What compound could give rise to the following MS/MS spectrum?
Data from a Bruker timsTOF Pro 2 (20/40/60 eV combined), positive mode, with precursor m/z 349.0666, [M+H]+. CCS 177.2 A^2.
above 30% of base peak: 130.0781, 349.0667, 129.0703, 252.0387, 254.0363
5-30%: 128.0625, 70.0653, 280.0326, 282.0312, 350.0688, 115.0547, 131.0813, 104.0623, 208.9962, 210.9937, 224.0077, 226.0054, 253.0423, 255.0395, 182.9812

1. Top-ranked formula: C15H17BrN4O
2. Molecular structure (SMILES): CC(C(=O)N1CCCC1c1cccc(Br)c1)n1cncn1
